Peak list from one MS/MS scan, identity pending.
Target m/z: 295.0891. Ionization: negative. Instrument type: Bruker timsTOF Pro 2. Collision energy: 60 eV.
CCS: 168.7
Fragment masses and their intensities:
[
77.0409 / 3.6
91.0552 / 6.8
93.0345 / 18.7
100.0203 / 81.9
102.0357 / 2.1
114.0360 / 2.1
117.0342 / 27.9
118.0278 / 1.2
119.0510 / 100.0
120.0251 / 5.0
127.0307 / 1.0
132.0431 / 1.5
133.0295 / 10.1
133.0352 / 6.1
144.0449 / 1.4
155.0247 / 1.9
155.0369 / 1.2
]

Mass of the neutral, [M-H]- basis: 295.0891 + 1.0073 = 296.0964 Da
Formula: C17H13FN2O2, +0.9 ppm, RDBE 12 (one of 42 candidates at 10 ppm).
Going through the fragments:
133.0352 C8H4FN-, loss of C9H8NO2
133.0295 C8H5O2-, loss of C9H7FN2
117.0342 C8H5O-, loss of C9H7FN2O
93.0345 C6H5O-, loss of C11H7FN2O
91.0552 C7H7-, loss of C10H5FN2O2
Pieces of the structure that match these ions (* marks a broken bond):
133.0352 *Cc1ccc(C#N)cc1F
117.0342 *C1COc2ccccc21
93.0345 *Oc1ccccc1*
In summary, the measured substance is N#Cc1ccc(CNC(=O)C2COc3ccccc32)c(F)c1, of composition C17H13FN2O2.
